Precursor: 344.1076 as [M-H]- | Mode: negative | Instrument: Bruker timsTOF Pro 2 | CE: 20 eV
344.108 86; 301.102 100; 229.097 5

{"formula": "C17H19N3O3S", "name": "N-[4-(carbamoylmethyl)-1,3-thiazol-2-yl]-2-[5-(2-methylcyclopropyl)furan-2-yl]cyclopropane-1-carboxamide", "smiles": "CC1CC1c1ccc(C2CC2C(=O)Nc2nc(CC(N)=O)cs2)o1"}
